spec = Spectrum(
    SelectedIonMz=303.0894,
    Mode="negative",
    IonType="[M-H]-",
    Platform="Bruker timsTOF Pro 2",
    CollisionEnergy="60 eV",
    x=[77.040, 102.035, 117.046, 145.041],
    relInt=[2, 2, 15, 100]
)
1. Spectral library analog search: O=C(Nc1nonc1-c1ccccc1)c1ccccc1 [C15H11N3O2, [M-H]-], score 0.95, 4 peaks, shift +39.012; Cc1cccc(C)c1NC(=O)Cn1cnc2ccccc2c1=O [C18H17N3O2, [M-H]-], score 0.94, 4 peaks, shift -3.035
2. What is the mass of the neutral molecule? 304.0960
3. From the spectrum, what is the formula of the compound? C17H12N4O2
4. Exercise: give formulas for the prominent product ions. 145.041 C8H5N2O-; 117.046 C7H5N2-
5. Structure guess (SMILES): c1cccc(C#N)c1NC(=O)Cn1cnc2ccccc2c1=O
